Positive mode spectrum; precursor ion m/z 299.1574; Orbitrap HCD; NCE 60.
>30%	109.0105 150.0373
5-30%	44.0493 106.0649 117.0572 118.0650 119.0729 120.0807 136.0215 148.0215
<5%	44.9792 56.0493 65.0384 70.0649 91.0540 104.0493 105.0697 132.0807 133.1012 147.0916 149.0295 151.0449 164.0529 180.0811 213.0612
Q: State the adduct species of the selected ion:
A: [M+H]+
Q: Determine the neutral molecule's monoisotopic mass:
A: 298.1504
Q: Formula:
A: C18H22N2S
Q: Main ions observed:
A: 150.0373 C8H8NS+, 120.0807 C8H10N+, 117.0572 C8H7N+, 109.0105 C6H5S+, 44.0493 C2H6N+
Q: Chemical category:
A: Diazinanes / Piperazines
Q: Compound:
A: Vortioxetine
Q: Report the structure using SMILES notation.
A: Cc1ccc(Sc2ccccc2N2CCNCC2)c(C)c1
